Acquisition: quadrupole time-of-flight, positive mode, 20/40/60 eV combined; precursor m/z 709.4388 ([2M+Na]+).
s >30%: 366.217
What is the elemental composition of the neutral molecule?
C20H29N3O2
Total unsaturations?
8
